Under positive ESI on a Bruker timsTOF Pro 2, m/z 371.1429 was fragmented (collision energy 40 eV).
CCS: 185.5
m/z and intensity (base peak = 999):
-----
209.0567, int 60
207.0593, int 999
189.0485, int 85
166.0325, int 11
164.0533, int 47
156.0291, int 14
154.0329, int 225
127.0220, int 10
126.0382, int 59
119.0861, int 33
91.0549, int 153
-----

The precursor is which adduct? [M+H]+. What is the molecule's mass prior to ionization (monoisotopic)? 370.1351. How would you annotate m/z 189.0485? C10H9N2S+. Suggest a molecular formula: C20H22N2O3S. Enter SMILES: CCC(C(=O)OC(C)c1nc2sc(C)c(C)c2c(=O)[nH]1)c1ccccc1.
